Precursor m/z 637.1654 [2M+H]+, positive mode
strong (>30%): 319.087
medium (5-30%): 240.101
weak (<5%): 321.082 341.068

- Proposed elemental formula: C14H14N4O3S
- Instrument: Bruker timsTOF Pro 2
- Which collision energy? 40 eV
- Collision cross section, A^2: 242.9
